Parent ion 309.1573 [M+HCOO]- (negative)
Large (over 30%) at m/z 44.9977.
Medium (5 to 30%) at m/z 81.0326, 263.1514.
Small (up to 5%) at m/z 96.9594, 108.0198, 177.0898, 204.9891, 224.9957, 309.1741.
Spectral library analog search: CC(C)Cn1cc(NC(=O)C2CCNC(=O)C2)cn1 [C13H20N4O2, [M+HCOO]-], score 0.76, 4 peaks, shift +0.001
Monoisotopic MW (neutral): 264.1586
Write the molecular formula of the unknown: C13H20N4O2
Determine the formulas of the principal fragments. 263.1514 C13H19N4O2-, 81.0326 C3H3N3-
Functional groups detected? amide, pyrazole
SMILES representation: C1(C)(C)CC1C(=O)Nc1cnn(CC(=O)N(C)C)c1
MS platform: Orbitrap ID-X
Energy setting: merged NCE 15/20/60
